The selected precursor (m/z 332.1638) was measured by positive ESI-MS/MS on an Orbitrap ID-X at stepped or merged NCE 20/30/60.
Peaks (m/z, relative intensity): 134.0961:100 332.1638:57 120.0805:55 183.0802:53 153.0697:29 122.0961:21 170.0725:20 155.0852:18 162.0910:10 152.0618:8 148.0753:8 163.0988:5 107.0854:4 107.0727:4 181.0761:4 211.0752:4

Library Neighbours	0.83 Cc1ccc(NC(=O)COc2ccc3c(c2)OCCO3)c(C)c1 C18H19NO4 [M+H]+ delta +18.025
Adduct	[M+H]+
Formula	C22H21NO2
Precursor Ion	C22H22NO2+
Fragments	183.0802 C13H11O+, 134.0961 C9H12N+, 120.0805 C8H10N+
Smiles	C(Oc1ccc(-c2ccccc2)cc1)C(=O)Nc1cccc(C)c1C
